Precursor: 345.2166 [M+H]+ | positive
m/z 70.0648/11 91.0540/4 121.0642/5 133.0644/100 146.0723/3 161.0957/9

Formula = C20H28N2O3
Fragments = 161.0957 C11H13O+; 133.0644 C9H9O+; 121.0642 C8H9O+; 91.0540 C7H7+; 70.0648 C4H8N+
Smiles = COc1ccc(C2(C(=O)N3CCC(N(C)C(C)=O)CC3)CCC2)cc1
Instrument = Orbitrap ID-X
Collision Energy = NCE 60%
